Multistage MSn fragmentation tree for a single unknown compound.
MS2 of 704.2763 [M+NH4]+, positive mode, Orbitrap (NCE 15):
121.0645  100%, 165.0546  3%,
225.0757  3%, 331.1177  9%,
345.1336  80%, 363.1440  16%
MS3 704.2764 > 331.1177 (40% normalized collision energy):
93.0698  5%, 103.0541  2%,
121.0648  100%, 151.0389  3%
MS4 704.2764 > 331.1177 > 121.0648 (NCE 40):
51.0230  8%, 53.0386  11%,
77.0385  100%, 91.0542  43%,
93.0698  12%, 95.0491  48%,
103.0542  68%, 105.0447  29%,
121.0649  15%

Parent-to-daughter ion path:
C31H46NO17+ -(C13H27NO11)-> C18H19O6+ -(C10H10O5)-> C8H9O+
formula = C31H42O17
class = Lipids and lipid-like molecules > Prenol lipids > Terpene glycosides
smiles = C(O)C1OC(OCC2OC(OC3OC=C(C(=O)OC)C(CC(=O)OCCc4ccc(O)cc4)C3=CC)C(O)C(O)C2O)C(O)C(O)C1O
name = Excelside b
